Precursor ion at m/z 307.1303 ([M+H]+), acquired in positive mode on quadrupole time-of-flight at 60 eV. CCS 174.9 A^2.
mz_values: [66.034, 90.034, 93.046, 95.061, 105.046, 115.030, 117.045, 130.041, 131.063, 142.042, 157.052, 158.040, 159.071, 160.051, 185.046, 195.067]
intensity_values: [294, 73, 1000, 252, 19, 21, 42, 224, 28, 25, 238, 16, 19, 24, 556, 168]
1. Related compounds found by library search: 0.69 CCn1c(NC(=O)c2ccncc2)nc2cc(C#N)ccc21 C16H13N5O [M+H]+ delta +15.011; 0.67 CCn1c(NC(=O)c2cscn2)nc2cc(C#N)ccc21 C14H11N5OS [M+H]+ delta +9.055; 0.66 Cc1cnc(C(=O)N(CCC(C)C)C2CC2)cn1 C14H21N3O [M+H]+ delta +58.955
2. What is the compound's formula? C16H14N6O
3. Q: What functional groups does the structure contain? amide, nitrile, benzene ring, imidazole
4. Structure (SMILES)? CCn1c(NC(=O)c2cnc(C)cn2)nc2cc(C#N)ccc21
